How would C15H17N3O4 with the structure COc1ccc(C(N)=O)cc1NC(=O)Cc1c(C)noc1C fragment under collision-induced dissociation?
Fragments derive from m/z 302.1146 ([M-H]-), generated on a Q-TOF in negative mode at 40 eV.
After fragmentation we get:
92.0502 | 37 "C6H6N-"; 108.0459 | 44 "C6H6NO-"; 110.0616 | 134 "C6H8NO-"; 118.0300 | 146 "C7H4NO-"; 134.0246 | 356 "C7H4NO2-"; 143.0254 | 36 "C8H3N2O-"; 150.0437 | 445 "C7H6N2O2-"; 159.0201 | 130 "C8H3N2O2-"; 161.0359 | 308 "C8H5N2O2-"; 177.0307 | 999 "C8H5N2O3-"
Collision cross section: 172.2
